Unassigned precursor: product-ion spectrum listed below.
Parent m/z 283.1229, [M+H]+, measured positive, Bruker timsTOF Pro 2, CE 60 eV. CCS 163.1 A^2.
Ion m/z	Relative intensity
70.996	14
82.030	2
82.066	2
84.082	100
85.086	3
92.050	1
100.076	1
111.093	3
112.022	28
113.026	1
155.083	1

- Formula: C12H18N4O2S
- Deduced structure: Cc1nc(CNC(=O)NC2CCCCNC2=O)cs1
